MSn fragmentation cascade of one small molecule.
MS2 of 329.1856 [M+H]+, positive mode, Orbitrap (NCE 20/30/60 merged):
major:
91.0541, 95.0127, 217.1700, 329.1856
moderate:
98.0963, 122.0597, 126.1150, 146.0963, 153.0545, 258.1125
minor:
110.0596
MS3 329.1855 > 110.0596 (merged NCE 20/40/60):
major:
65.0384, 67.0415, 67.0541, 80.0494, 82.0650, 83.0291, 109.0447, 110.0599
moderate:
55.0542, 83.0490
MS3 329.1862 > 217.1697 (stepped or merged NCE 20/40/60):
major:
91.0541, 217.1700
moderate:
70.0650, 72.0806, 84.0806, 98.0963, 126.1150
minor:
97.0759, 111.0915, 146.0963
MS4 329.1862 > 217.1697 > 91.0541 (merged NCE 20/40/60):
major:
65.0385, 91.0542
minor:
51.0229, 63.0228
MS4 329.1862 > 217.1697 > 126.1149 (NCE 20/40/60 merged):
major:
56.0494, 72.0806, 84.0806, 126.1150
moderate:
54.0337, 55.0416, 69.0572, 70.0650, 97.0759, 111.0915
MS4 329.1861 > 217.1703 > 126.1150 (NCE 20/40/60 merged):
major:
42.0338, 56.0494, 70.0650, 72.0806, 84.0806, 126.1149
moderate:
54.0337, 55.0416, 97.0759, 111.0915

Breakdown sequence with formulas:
C19H25N2O3+ -(C13H17NO2)-> C6H8NO+
C19H25N2O3+ -(C5H4O3)-> C14H21N2+ -(C7H14N2)-> C7H7+
C19H25N2O3+ -(C5H4O3)-> C14H21N2+ -(C7H7)-> C7H14N2+
C19H25N2O3+ -(C5H4O3)-> C14H21N2+ -(C7H7)-> C7H14N2+
{"formula": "C19H24N2O3", "smiles": "C(c1ccccc1)N1CCN(CC(C)OC(=O)c2ccco2)CC1", "name": "2-(4-benzyl-1-piperazinyl)-1-methylethyl 2-furoate"}
